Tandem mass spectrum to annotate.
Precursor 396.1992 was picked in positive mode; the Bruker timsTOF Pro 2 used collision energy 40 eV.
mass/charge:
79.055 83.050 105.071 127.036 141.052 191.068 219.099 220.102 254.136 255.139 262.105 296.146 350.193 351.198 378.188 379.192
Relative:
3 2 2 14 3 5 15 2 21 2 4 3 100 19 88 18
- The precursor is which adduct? [M+H]+
- Determine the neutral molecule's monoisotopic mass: 395.1908
- Elemental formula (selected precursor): C21H28F2NO4+
- Note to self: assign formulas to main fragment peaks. 378.188 C21H26F2NO3+; 350.193 C20H26F2NO2+; 254.136 C14H18F2NO+; 219.099 C14H13F2+; 127.036 C7H5F2+
- Composition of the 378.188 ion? C21H26F2NO3+
- Which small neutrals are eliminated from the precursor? H2O (water) to 378.188; CH2O2 (formic acid (or H2O + CO)) to 350.193
- From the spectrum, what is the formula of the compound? C21H27F2NO4
- RDBE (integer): 8
- Functional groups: carboxylic acid, amide, alcohol, benzene ring, piperidine, pyrrolidine, aryl fluoride
- In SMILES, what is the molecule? CC(C)(CC(=O)O)CC(=O)N1C2CCC1CC(O)(Cc1ccc(F)cc1F)C2
